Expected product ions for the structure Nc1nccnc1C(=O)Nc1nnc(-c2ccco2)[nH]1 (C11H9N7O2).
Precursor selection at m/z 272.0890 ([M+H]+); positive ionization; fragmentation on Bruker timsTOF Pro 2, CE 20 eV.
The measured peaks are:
strong [> 30 %] | 94.0401 [C4H4N3+],122.0352 [C5H4N3O+],151.0619 [C6H7N4O+],272.0895 [C11H10N7O2+]
medium [5–30 %] | 254.0789 [C11H8N7O+]
weak [≤ 5 %] | 177.0410 [C7H5N4O2+]
Ion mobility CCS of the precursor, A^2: 157.7
